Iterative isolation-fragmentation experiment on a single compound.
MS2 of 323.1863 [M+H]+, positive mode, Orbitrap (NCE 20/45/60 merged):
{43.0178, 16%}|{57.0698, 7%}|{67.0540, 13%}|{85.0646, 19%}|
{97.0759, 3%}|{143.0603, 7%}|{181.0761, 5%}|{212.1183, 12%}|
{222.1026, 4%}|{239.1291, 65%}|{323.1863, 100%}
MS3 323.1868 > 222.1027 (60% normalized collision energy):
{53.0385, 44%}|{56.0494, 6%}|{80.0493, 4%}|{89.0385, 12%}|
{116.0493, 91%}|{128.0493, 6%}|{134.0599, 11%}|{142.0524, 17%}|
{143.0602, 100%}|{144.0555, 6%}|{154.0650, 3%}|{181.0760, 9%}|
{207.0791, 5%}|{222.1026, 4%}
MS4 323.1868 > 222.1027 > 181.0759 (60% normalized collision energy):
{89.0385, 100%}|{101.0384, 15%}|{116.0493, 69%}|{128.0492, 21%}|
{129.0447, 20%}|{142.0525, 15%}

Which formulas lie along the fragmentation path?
C19H23N4O+ -(C5H11NO)-> C14H12N3+ -(C2H3N)-> C12H9N2+
What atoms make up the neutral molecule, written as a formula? C19H22N4O. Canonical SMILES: N(CC1CCCO1)c1c(C)c(C)nc2c(-c3ccccc3)cnn12.
